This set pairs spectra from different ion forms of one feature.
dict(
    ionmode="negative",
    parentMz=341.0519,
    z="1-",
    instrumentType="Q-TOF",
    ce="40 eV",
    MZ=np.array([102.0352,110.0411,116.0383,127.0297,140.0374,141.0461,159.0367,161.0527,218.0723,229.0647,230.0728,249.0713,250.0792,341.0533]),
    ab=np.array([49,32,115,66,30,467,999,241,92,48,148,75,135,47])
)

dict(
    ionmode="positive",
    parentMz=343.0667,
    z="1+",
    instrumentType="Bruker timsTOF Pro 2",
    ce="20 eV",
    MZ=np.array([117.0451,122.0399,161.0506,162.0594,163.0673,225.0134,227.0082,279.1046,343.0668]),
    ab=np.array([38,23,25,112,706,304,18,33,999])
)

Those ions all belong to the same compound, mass 342.0592 from 341.0519 as [M-H]-, 342.0594 from 343.0667 as [M+H]+.
1. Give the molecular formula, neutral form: C16H11FN4O2S
2. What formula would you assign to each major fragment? from the [M+H]+ precursor, 225.0134 C9H6FN2O2S+; 163.0673 C9H8FN2+; 117.0451 C7H5N2+
3. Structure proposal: N#Cc1ccccc1NS(=O)(=O)c1cnn(-c2ccccc2F)c1
